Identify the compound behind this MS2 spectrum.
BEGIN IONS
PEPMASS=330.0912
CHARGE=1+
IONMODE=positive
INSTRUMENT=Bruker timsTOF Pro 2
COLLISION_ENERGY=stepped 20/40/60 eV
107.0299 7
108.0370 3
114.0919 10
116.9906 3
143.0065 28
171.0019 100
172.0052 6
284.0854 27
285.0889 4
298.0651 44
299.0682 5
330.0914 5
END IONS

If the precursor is [M+H]+, then M = 330.0912 - 1.0073 = 329.0839 Da.
Note: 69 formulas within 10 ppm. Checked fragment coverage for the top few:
C15H17ClFNO4 +2.8 ppm, 98%
C14H17FNO5P +3.3 ppm, 98%
C12H19F3NO2PS +4.0 ppm, 98%
C13H13F2N3O5 +4.9 ppm, 97%
Tie-break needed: C15H17ClFNO4 = C14H17FNO5P on fragment coverage. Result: C15H17ClFNO4 (+2.8 ppm, RDBE 7).
Assigned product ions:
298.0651 C14H14ClFNO3+, loss of methanol (CH4O)
284.0854 C14H16ClFNO2+, loss of formic acid (or H2O + CO) (CH2O2)
171.0019 C8H5ClFO+, loss of C7H13NO3
143.0065 C7H5ClF+, loss of C8H13NO4
114.0919 C6H12NO+, loss of C9H6ClFO3
Bond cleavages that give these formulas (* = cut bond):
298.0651 *CC1(C(=O)O)CCCN1C(=O)c1ccc(C)c(Cl)c1F
284.0854 *C1(COC)CCCN1C(=O)c1ccc(C)c(Cl)c1F
171.0019 *C(=O)c1ccc(C)c(Cl)c1F
143.0065 *c1ccc(C)c(Cl)c1F
Result: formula C15H17ClFNO4, SMILES COCC1(C(=O)O)CCCN1C(=O)c1ccc(C)c(Cl)c1F
